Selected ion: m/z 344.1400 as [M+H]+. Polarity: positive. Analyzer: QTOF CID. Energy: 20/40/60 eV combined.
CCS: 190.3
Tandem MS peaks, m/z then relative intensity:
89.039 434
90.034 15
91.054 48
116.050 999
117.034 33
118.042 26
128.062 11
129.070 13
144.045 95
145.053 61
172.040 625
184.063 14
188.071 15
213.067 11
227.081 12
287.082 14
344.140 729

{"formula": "C21H17N3O2", "groups": "amide; nitrile; benzene ring", "smiles": "O=C(c1ccc(-c2cnco2)cc1)N(CC=C)Cc1ccc(C#N)cc1"}
